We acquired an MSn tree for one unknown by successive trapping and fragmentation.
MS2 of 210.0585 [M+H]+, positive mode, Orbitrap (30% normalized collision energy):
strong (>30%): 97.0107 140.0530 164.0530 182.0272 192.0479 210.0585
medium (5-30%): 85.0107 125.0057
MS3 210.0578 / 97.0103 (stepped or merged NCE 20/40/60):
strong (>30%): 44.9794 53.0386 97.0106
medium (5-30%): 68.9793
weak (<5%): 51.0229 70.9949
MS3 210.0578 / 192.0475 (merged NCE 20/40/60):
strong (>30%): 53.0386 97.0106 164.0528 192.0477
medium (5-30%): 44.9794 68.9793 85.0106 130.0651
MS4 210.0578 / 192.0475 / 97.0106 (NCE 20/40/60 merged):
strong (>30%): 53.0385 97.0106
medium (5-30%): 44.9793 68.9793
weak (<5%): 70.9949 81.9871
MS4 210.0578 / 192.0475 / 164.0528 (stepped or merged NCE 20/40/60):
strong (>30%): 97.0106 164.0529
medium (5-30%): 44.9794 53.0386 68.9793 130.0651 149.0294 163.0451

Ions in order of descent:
C10H12NO2S+, minus H2O gives C10H10NOS+, minus CO gives C9H10NS+
Formula: C10H11NO2S
Smiles: O=C(O)c1sc(C2CC2)nc1C1CC1
